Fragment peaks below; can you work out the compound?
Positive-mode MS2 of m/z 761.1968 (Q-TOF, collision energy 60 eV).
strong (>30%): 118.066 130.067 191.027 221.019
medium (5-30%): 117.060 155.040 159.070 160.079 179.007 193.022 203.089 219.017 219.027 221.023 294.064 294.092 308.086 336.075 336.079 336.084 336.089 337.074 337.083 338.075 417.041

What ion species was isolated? [2M+H]+. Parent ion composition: C42H35Cl2N4O6+. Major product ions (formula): 130.067 C9H8N+; 118.066 C8H8N+; 117.060 C8H7N+. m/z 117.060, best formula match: C8H7N+. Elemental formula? C21H17ClN2O3. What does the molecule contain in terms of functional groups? amide, benzene ring, aryl chloride. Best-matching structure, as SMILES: NC(=O)C1Cc2ccccc2N1C(=O)COc1ccc(Cl)c2ccccc12.
